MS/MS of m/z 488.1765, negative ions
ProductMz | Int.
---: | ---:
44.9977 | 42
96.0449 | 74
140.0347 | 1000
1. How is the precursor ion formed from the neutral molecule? [M+HCOO]-
2. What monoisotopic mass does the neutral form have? 443.1776
3. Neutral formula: C24H27ClFN3O2
4. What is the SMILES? O=C(CN1CCc2ccccc2C1C(=O)N1CCCCC1)NCc1ccc(F)cc1Cl
5. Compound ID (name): N-[(2-CHLORO-4-FLUOROPHENYL)METHYL]-2-[1-(PIPERIDINE-1-CARBONYL)-1,2,3,4-TETRAHYDROISOQUINOLIN-2-YL]ACETAMIDE
6. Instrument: Orbitrap ID-X
7. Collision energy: 20% (normalized)
